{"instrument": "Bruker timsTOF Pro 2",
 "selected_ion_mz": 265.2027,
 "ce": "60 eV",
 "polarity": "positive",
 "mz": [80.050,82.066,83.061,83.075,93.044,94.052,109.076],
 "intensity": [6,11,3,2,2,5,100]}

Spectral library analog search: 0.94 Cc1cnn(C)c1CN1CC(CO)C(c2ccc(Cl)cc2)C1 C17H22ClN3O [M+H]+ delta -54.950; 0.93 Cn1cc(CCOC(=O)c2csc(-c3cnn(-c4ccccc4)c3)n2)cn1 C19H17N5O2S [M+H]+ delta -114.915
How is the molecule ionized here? [M+H]+
Exact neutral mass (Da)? 264.1950
Possible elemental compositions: C14H24N4O (+1.6 ppm), C13H29ClN2O (-5.4 ppm), C13H28O5 (+6.6 ppm), C7H21FN10 (+7.4 ppm); 6 CHNOPSFCl formulas within 10 ppm
Molecular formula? C14H24N4O
Assign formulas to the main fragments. 109.076 C6H9N2+, 82.066 C5H8N+, 80.050 C5H6N+
Please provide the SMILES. CC1CCC(NC(=O)NC(C)c2cnn(C)c2)CC1
